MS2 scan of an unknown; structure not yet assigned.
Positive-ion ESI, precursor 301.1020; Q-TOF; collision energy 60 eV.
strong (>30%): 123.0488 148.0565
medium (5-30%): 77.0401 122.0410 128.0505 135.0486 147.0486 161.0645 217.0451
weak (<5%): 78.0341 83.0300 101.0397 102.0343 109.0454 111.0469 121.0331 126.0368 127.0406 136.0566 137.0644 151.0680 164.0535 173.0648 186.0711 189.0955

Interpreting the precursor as [M+H]+ gives M = 301.1020 - 1.0073, i.e. 300.0947 Da.
Elemental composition C13H17FN2O3S (+1.1 ppm, RDBE 6), picked from 48 formulas within 10 ppm.
Consistent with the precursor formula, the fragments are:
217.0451 C8H10FN2O2S+, loss of C5H8O
148.0565 C9H7FN+, loss of C4H11NO3S
136.0566 C8H7FN+, loss of C5H11NO3S
122.0410 C7H5FN+, loss of C6H13NO3S
Taken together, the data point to CNS(=O)(=O)c1ccc(N2CC3CCC(C2)O3)c(F)c1 (C13H17FN2O3S).
Exact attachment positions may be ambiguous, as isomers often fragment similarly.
